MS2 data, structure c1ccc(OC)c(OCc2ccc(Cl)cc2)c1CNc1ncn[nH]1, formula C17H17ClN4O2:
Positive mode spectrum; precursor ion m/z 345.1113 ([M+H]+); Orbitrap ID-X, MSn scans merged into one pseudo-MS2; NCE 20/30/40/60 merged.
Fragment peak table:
m/z|Height
66.046|207
89.039|294
97.051|191
99.000|156
125.015|1000
137.060|427
209.059|346
261.068|159
